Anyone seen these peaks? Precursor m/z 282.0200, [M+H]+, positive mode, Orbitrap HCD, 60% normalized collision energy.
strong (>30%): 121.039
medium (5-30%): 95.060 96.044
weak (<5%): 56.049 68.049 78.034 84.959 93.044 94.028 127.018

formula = C12H9Cl2N3O
smiles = O=C(Nc1cccnc1)Nc1cc(Cl)ccc1Cl
